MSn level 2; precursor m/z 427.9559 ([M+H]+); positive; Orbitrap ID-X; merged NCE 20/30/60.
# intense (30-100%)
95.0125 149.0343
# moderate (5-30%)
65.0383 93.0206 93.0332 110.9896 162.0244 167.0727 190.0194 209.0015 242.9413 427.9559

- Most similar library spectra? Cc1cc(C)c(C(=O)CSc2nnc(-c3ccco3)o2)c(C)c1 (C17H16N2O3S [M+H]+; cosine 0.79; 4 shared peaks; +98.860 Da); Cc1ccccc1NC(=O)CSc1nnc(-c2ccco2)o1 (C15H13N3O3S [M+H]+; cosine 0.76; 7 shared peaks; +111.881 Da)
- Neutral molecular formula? C14H10IN3O3S
- Determine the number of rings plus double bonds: 11
- Compound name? 2-{[5-(2-furyl)-1,3,4-oxadiazol-2-yl]sulfanyl}-N-(4-iodophenyl)acetamide
- Give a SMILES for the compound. O=C(CSc1nnc(-c2ccco2)o1)Nc1ccc(I)cc1
